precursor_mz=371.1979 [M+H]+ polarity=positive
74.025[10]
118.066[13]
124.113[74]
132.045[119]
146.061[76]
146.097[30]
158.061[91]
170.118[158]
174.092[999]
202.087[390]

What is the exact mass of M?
370.1893
Best-fit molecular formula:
C21H26N2O4
The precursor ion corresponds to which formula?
C21H27N2O4+
Main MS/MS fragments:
202.087 C12H12NO2+; 174.092 C11H12NO+; 170.118 C9H16NO2+
SMILES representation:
O=C1Nc2ccccc2CC1CCC(=O)N1C(C(=O)O)CC2CCCCC21
What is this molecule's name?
1-[3-(2-oxo-1,2,3,4-tetrahydroquinolin-3-yl)propanoyl]-octahydro-1H-indole-2-carboxylic acid
Instrument:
Bruker timsTOF Pro 2
Energy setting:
40 eV
CCS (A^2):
190.1
